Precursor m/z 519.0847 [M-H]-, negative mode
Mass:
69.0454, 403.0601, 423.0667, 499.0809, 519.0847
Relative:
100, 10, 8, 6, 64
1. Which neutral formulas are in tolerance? C26H17FN2O9 (+0.3 ppm), C23H18ClN8O3P (-1.6 ppm), C21H18ClF5N4O4 (-3.3 ppm), C28H17FN6S2 (-3.9 ppm), C13H18F5N10O3PS (-4.2 ppm); 330 CHNOPSFCl formulas within 5 ppm
2. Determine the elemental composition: C21H18ClF5N4O4
3. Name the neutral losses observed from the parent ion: FH (hydrogen fluoride) to 499.0809
4. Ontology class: Benzenoids > Benzene and substituted derivatives > Anilides
5. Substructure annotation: amide, alcohol, benzene ring, trifluoromethyl, aryl fluoride, aryl chloride
6. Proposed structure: CCn1c(CO)nn(-c2cc(OC(C)C(F)(F)F)c(C(=O)Nc3c(F)cccc3Cl)cc2F)c1=O
7. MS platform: Orbitrap ID-X
8. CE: 20% (normalized)
